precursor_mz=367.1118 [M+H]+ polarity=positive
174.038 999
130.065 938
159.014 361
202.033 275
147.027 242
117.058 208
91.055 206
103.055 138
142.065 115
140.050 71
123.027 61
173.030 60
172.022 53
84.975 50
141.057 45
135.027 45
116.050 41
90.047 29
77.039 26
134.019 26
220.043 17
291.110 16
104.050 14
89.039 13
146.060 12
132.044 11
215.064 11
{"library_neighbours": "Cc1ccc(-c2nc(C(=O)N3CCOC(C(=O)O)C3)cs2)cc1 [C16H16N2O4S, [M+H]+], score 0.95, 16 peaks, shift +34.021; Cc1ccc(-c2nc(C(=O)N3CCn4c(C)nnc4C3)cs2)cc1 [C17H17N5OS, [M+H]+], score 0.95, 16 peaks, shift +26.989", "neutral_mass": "366.1038", "formula": "C20H18N2O3S", "precursor_ion": "C20H19N2O3S+", "smiles": "COC(=O)c1ccccc1N(C)C(=O)c1csc(-c2ccc(C)cc2)n1", "instrument": "Bruker timsTOF Pro 2", "collision_energy": "60 eV", "ccs": "183.9"}
